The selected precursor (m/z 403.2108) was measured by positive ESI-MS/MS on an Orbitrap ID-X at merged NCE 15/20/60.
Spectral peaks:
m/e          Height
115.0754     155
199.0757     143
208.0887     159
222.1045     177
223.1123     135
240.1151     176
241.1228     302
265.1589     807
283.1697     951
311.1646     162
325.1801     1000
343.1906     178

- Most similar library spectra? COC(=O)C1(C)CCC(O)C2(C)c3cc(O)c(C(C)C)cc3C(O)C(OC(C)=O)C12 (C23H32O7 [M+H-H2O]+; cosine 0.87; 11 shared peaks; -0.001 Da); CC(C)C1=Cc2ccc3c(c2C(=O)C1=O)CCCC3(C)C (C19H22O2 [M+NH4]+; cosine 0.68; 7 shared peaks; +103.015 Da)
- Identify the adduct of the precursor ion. [M+H-H2O]+
- Anyone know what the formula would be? C23H32O7
- Interpreted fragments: 343.1906 C21H27O4+; 325.1801 C21H25O3+; 311.1646 C20H23O3+; 283.1697 C19H23O2+; 265.1589 C19H21O+; 241.1228 C16H17O2+; 240.1151 C16H16O2+; 222.1045 C16H14O+
- Ontology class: Lipids and lipid-like molecules > Prenol lipids > Diterpenoids
- Structure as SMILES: COC(=O)C1(C)CCC(O)C2(C)c3c(O)cc(C(C)C)cc3C(O)C(OC(C)=O)C12
